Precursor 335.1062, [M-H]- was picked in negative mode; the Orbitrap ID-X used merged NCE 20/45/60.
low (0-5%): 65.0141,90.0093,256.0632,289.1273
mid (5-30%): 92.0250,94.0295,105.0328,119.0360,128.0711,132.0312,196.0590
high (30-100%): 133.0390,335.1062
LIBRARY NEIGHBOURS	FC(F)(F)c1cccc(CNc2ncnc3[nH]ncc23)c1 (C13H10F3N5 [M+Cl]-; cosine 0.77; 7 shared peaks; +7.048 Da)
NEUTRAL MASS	336.1135
FORMULA	C17H13FN6O
SMILES	Fc1cc(CNc2ncnc3[nH]ncc23)ccc1Oc1cccnc1
